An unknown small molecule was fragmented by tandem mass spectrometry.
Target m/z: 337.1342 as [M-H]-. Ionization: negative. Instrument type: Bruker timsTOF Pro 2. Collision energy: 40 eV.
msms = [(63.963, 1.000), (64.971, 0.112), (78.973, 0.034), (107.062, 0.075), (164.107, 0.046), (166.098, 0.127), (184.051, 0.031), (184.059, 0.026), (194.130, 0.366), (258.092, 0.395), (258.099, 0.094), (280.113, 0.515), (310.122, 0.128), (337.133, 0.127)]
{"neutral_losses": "CHN (hydrogen cyanide) to 310.122", "formula": "C15H22N4O3S", "smiles": "CCn1cc(C2OCCCC2NS(=O)(=O)CC2(C#N)CC2)cn1"}
